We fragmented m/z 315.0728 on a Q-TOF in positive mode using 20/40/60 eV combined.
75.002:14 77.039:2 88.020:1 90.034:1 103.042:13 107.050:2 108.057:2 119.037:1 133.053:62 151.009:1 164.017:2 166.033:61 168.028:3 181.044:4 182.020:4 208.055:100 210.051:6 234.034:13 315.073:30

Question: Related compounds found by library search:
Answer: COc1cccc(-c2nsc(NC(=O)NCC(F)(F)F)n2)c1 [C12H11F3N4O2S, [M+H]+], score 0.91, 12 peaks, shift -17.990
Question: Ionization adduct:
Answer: [M+H]+
Question: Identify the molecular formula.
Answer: C12H12F2N4O2S
Question: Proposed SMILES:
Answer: FC(F)CNC(=O)Nc1nc(-c2cccc(OC)c2)ns1
